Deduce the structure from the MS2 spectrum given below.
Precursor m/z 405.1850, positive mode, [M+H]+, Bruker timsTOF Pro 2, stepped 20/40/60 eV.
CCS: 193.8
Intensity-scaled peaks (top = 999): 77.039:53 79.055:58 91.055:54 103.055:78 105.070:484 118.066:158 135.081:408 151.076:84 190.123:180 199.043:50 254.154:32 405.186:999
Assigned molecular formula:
C21H28N2O4S
Predicted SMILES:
COc1cc(C)c(S(=O)(=O)NCc2ccccc2CN2CCC(O)C2)c(C)c1
